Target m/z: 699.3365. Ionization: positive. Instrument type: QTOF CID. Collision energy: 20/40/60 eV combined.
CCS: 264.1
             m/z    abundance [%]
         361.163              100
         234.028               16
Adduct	[2M+Na]+
Neutral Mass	338.1743
Formula	C19H22N4O2
Precursor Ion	C38H44N8NaO4+
Smiles	CCC1CCCCCN1C(=O)c1c[nH]n2c1nc(=O)c1ccccc12
